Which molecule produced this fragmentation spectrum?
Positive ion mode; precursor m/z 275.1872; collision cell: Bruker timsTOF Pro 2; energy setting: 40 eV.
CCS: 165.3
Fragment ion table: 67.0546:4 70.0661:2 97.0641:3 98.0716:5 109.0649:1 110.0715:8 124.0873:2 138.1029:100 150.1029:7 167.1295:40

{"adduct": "[M+H]+", "formula": "C15H22N4O", "smiles": "Cn1cnnc1C1CCCN(C(=O)CC2C=CCC2)C1"}
